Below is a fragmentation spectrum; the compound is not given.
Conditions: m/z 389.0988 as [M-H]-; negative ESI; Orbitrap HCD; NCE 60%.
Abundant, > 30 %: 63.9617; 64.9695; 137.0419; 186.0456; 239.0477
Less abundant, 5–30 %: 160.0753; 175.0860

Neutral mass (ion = [M-H]-): 389.0988 + 1.0073 = 390.1061 Da.
Mass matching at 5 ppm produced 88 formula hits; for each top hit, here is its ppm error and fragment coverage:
C13H23N6O2PS2 -0.2 ppm, 91%
C12H19FN8O2S2 +1.1 ppm, 100%
C19H22N2O3S2 -2.8 ppm, 100%
Rather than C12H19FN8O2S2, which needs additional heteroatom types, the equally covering C19H22N2O3S2 is selected (-2.8 ppm, RDBE 10).
Candidate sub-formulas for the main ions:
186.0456 C7H10N2O2S-, loss of C12H11OS
160.0753 C10H10NO-, loss of C9H11NO2S2
137.0419 C8H9S-, loss of C11H12N2O3S
64.9695 HO2S-, loss of C19H20N2OS
63.9617 O2S-, loss of C19H21N2OS
On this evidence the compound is 4-(2-oxopyrrolidin-1-yl)-N-(4,5,6,7-tetrahydro-1-benzothiophen-3-ylmethyl)benzenesulfonamide (C19H22N2O3S2), SMILES O=C1CCCN1c1ccc(S(=O)(=O)NCc2csc3c2CCCC3)cc1.
